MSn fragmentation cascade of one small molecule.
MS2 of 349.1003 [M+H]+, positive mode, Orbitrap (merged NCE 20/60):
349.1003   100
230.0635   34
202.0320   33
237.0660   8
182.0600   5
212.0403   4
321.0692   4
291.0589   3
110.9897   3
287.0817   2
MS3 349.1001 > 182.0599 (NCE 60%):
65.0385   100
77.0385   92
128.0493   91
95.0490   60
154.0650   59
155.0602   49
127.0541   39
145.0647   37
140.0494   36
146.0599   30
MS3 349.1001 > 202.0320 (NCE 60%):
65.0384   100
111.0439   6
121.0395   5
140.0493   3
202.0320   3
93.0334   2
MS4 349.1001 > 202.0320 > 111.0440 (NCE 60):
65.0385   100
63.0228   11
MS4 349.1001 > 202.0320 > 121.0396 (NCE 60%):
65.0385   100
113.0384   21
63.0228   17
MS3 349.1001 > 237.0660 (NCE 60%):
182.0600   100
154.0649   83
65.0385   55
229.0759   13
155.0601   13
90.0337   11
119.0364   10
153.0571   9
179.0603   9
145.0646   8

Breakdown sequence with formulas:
C20H17N2O2S+ -(C6H8S)-> C14H9N2O2+
FORMULA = C20H16N2O2S
SMILES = n1c(-c2cccs2)n(-c2ccc(OCC)cc2)c(=O)c2ccccc12
NAME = 3-(4-ethoxyphenyl)-2-(2-thienyl)-4(3H)-quinazolinone
